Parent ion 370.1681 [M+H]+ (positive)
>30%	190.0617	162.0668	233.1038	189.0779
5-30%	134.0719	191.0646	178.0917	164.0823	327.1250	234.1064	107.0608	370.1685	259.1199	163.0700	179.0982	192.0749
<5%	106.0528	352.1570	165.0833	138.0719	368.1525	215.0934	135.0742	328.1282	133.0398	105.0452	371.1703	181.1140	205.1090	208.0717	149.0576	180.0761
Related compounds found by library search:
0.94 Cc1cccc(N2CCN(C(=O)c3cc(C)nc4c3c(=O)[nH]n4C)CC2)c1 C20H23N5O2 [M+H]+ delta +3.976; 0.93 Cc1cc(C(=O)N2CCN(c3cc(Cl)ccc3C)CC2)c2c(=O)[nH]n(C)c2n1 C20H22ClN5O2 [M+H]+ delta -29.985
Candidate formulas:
C19H20FN5O2 (+2.0 ppm), C13H22F3N5O4 (-4.2 ppm), C20H29Cl2NO (-4.9 ppm), C16H26F3NO3S (+6.2 ppm), C17H19F4N5 (+8.6 ppm); 61 CHNOPSFCl formulas within 10 ppm
Formula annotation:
C19H20FN5O2
Fragment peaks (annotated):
233.1038 C11H13N4O2+, 190.0617 C9H8N3O2+, 178.0917 C10H11FN2+
Substructures:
amide, aniline nitrogen, benzene ring, pyridine, piperazine, pyrazole, aryl fluoride
Output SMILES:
Cc1cc(C(=O)N2CCN(c3ccc(F)cc3)CC2)c2c(=O)[nH]n(C)c2n1
MS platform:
Bruker timsTOF Pro 2
Which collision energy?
40 eV
CCS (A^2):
186.3
